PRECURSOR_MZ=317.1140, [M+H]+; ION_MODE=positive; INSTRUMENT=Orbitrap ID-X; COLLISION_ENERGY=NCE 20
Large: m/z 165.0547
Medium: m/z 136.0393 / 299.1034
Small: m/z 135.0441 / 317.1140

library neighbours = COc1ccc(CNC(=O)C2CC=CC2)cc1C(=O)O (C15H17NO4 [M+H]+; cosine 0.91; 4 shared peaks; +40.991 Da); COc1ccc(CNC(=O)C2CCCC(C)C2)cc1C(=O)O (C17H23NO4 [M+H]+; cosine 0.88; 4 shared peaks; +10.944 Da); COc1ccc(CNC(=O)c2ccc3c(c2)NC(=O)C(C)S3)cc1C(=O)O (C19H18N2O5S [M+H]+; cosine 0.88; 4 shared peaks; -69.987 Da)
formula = C16H16N2O5
precursor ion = C16H17N2O5+
fragments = 299.1034 C16H15N2O4+; 165.0547 C9H9O3+; 136.0393 C7H6NO2+
neutral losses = H2O (water) to 299.1034
diagnostic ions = 135.0441 = methylenedioxybenzyl or methoxybenzoyl
groups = carboxylic acid, amide, methoxy, benzene ring, pyridine
smiles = COc1ccc(C(=O)NCc2ccc(OC)c(C(=O)O)c2)cn1
